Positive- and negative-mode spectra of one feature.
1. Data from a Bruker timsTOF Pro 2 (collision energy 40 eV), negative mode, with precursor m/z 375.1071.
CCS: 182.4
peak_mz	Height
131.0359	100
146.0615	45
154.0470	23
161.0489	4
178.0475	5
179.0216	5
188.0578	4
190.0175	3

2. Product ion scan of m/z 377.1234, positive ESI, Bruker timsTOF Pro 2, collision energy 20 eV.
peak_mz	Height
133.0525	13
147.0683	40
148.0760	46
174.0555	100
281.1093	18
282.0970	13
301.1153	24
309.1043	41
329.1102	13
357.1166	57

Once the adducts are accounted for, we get 376.1144 from 375.1071 as [M-H]-, 376.1161 from 377.1234 as [M+H]+.
Formula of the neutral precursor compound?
C18H15F3N4O2
Fragment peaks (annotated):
from the [M+H]+ precursor, 357.1166 C18H15F2N4O2+
Report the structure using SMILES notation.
COc1cccc(-n2cc(C(=O)NCC(F)(F)c3cccc(F)c3)nn2)c1
